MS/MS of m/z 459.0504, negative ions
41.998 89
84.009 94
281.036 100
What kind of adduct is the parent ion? [M+Cl]-. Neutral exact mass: 424.0817. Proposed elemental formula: C18H15F3N4O3S. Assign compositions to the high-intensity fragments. 281.036 C13H8F3N2S-, 84.009 C3H2NO2-, 41.998 CNO-. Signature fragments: 41.998 = cyanate. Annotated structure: Cc1nn(-c2cccc(C(F)(F)F)c2)c2sc(C(=O)NCC3CNC(=O)O3)cc12. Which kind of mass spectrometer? Orbitrap ID-X. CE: NCE 60%.
